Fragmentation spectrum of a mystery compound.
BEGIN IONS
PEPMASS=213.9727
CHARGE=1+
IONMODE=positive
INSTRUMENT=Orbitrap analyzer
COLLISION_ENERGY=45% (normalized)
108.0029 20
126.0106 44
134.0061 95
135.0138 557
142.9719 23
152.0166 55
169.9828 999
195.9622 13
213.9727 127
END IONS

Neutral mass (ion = [M+H]+): 213.9727 - 1.0073 = 212.9654 Da.
formula_candidates=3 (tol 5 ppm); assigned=C8H4ClNO2S; error=+1.4 ppm; rdbe=7
The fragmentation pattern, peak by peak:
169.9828 C7H5ClNS+, loss of carbon dioxide (CO2)
135.0138 C7H5NS+, loss of CClO2
134.0061 C7H4NS+, loss of CHClO2
Answer: 3-Chlorothieno[2,3-b]pyridine-2-carboxylic acid; C8H4ClNO2S; c1(Cl)c(C(=O)O)sc2ncccc12
